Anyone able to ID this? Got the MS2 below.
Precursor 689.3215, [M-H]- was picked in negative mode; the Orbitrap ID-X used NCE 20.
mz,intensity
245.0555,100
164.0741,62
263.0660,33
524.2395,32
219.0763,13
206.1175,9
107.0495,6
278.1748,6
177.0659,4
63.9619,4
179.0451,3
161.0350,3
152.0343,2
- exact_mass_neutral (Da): 690.3299
- Give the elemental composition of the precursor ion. C34H49N4O9S-
- Which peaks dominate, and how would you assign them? 524.2395 C28H34N3O7-, 63.9619 O2S-
- Which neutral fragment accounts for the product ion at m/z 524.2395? C6H15NO2S
- Provide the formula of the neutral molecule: C34H50N4O9S
- Rings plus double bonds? 12
- Predicted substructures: lactone; lactam; ketone; alcohol; tertiary amine; pyrrolidine
- Identify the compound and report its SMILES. CCN(CC)CCS(=O)(=O)C1CCN2C(=O)c3coc(n3)CC(=O)CC(O)C=C(C)C=CCNC(=O)C=CC(C)C(C(C)C)OC(=O)C12
- What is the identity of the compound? Dalfopristin
